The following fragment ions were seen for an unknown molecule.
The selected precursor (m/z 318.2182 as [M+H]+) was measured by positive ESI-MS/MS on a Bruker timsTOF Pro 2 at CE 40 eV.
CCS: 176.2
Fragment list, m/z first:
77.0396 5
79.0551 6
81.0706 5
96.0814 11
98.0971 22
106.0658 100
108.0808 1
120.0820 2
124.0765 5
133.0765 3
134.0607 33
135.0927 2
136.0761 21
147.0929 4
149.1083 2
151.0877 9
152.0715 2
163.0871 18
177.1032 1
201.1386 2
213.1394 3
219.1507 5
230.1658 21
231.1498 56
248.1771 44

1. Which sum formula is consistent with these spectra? C18H27N3O2
2. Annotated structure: CCCC(=O)NCC1CCCN(C(=O)c2cc(CC)ccn2)C1
